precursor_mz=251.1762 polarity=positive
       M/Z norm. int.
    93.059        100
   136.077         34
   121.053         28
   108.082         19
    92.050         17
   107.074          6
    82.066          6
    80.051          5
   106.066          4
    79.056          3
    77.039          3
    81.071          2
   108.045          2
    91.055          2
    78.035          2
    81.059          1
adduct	[M+H]+
formula	C14H22N2O2
precursor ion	C14H23N2O2+
groups	amide, alcohol
smiles	CCc1c(C(=O)NCC2CCCC2O)ccn1C
instrument	Bruker timsTOF Pro 2
collision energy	60 eV
